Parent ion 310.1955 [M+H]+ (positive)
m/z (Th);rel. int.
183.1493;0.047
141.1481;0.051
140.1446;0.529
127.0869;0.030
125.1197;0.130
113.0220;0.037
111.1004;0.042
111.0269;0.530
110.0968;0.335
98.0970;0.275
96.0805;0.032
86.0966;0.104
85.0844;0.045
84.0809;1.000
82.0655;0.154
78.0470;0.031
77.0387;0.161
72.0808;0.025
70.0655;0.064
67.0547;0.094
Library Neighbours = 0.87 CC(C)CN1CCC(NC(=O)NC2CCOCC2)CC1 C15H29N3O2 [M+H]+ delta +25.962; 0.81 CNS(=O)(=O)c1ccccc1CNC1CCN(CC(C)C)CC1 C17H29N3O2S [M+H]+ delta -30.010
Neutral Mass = 309.1875
Formula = C16H27N3OS
Diagnostic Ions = 84.0809 = tetrahydropyridinium (piperidine type)
Smiles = CC(C)CN1CCC(NC(=O)NCCc2ccsc2)CC1
Instrument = Bruker timsTOF Pro 2
Collision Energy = 60 eV
Ccs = 172.5
